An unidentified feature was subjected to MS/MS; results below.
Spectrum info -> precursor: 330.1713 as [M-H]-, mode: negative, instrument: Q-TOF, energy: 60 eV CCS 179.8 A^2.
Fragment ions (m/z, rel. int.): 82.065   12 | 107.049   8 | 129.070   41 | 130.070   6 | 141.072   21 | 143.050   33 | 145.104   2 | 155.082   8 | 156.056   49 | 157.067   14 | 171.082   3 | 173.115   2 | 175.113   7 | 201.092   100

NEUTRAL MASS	331.1784
PRECURSOR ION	C19H24NO4-
FRAGMENTS	201.092 C13H13O2-, 157.067 C11H9O-, 143.050 C10H7O-, 141.072 C11H9-, 129.070 C10H9-
FORMULA	C19H25NO4
RDBE	8
GROUPS	carboxylic acid; amide; benzene ring; pyrrolidine
SMILES	Cc1ccccc1C1(C(=O)N2CCCC2CC(=O)O)CCOCC1
